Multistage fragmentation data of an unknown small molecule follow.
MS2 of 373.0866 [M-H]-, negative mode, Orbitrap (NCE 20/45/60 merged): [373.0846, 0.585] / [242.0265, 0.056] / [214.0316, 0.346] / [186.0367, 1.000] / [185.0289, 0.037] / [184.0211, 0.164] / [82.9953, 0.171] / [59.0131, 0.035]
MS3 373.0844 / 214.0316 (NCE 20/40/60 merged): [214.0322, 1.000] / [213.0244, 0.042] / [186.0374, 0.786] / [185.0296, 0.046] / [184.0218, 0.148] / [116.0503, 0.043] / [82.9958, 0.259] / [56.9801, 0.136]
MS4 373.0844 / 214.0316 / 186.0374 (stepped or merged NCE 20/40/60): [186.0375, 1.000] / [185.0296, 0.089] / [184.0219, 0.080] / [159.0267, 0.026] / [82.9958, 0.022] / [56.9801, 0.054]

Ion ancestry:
C18H17N2O5S-, minus C6H9NO4 gives C12H8NOS-, minus CO gives C11H8NS-
- Formula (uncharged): C18H18N2O5S
- What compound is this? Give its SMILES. O=C(C1=C(O)C(=O)N(CCOCCO)C1c1ccccn1)c1cccs1
- What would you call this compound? 4-hydroxy-1-[2-(2-hydroxyethoxy)ethyl]-2-pyridin-2-yl-3-(thiophene-2-carbonyl)-2H-pyrrol-5-one
